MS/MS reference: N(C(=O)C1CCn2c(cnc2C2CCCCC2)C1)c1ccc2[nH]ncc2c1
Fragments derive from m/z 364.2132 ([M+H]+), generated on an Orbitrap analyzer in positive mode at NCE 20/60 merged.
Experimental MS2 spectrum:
55.0540;0.05|67.0539;0.07|81.0443;0.05|91.0539;0.05|94.0647;0.32|96.0804;0.13|104.0491;0.05|106.0647;0.07|121.0756;0.27|132.0552;0.08|134.0709;0.06|135.0912;0.20|149.0706;0.07|161.1197;0.07|163.1226;0.31|164.1304;0.05|203.1540;0.66|231.1491;0.12|282.1350;0.10|364.2129;1.00
